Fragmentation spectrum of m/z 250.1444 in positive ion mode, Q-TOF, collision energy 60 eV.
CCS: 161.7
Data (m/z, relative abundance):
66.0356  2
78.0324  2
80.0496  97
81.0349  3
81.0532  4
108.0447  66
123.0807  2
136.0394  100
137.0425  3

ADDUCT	[M+H]+
FORMULA	C14H19NO3
SMILES	Cc1ccc(C(=O)OCC2CCCCC2)c(=O)[nH]1
